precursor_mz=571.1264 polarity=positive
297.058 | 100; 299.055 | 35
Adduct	[2M+Na]+
Neutral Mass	274.0684
Formula	C12H13ClF2N2O
Instrument	Bruker timsTOF Pro 2
Collision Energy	stepped 20/40/60 eV
Ccs	235.3
